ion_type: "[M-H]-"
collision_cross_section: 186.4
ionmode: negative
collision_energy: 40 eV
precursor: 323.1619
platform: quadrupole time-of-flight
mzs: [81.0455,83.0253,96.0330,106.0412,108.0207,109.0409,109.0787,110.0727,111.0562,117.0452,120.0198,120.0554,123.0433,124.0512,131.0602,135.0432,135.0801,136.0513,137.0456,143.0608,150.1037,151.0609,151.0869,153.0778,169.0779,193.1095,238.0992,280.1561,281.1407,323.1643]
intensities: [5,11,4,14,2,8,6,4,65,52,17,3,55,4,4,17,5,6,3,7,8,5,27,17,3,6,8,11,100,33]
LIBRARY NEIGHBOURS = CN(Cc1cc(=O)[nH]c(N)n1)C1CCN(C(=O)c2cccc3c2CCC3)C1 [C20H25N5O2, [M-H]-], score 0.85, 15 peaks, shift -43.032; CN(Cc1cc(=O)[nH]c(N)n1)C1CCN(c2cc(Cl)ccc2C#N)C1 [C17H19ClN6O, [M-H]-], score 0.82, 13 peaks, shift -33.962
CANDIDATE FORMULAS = C16H24N2O5 (+2.0 ppm), C17H20N6O (-2.1 ppm), C19H23F3O (-2.8 ppm), C19H29ClS (+4.1 ppm), C11H25ClN6O3 (+4.7 ppm); 33 CHNOPSFCl formulas within 10 ppm
FORMULA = C17H20N6O
FRAGMENTS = 281.1407 C16H17N4O-, 280.1561 C16H18N5-, 153.0778 C6H9N4O-, 150.1037 C8H12N3-, 120.0198 C5H2N3O-, 117.0452 C7H5N2-, 111.0562 C5H7N2O-, 106.0412 C5H4N3-
SMILES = C1C(N(C)Cc2cc(=O)[nH]c(N)n2)CCN1c1ccc(C#N)cc1
